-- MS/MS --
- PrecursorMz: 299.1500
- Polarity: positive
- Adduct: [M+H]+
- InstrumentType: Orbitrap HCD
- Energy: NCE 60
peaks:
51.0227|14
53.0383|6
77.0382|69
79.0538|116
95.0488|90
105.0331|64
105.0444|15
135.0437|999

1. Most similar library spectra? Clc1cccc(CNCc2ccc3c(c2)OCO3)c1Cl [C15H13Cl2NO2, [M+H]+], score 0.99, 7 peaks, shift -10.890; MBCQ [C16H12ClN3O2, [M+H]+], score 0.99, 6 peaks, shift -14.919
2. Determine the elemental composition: C16H18N4O2
3. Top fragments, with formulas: 135.0437 C8H7O2+; 105.0331 C7H5O+; 95.0488 C6H7O+; 79.0538 C6H7+; 77.0382 C6H5+
4. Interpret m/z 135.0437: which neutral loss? C8H12N4
5. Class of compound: Piperazines
6. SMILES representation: c1cnc(N2CCN(Cc3ccc4c(c3)OCO4)CC2)nc1
7. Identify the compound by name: piribedil
